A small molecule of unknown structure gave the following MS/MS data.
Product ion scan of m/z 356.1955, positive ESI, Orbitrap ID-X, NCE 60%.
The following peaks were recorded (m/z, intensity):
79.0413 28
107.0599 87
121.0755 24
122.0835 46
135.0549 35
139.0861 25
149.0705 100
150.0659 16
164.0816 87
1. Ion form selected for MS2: [M+H]+
2. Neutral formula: C20H25N3O3
3. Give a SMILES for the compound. COCC1(CNC(=O)c2cnccc2N(C)C)OCCc2ccccc21
